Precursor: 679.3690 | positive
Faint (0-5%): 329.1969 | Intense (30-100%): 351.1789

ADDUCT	[2M+Na]+
NEUTRAL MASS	328.1899
FORMULA	C18H24N4O2
FRAGMENTS	351.1789 C18H24N4NaO2+
INSTRUMENT	Bruker timsTOF Pro 2
COLLISION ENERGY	stepped 20/40/60 eV
CCS	252.4
